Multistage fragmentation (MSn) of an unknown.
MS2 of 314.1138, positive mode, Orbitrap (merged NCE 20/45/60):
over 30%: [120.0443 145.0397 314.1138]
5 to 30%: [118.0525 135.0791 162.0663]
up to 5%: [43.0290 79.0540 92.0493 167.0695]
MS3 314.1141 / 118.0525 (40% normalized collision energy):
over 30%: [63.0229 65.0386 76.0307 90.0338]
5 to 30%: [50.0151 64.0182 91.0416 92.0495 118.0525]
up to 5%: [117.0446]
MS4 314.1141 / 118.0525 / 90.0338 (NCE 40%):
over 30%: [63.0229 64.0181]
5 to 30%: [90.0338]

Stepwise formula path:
C16H16N3O4+, minus C9H10NO4 gives C7H6N2+, minus CH2N gives C6H4N+
1. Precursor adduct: [M+H]+
2. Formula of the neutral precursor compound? C16H15N3O4
3. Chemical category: Depsides and depsidones
4. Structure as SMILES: NC(N)=Nc1ccc(C(=O)Oc2ccc(CC(=O)O)cc2)cc1
